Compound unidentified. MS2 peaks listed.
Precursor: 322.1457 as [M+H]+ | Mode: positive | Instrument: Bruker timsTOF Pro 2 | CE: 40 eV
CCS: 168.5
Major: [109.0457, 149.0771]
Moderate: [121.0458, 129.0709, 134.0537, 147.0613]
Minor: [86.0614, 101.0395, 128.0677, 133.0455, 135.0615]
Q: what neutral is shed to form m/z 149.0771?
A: C7H11NO4
Q: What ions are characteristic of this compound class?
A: 109.0457 = fluorobenzyl
Q: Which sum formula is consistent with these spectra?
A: C17H20FNO4
Q: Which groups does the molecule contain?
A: carboxylic acid, amide, benzene ring, morpholine, aryl fluoride
Q: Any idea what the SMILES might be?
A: O=C(O)CC1CN(C(=O)C2(c3cccc(F)c3)CCC2)CCO1
